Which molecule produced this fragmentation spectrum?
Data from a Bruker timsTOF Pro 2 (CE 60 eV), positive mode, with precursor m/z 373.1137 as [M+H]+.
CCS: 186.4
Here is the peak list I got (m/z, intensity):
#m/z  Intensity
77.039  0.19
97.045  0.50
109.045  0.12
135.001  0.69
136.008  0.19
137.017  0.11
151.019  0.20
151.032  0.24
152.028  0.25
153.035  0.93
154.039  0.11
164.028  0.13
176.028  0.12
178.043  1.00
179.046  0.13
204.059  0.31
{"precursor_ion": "C18H18FN4O2S+", "formula": "C18H17FN4O2S", "smiles": "O=C(O)c1cc(F)ccc1CN1CCN(c2ncnc3sccc23)CC1"}
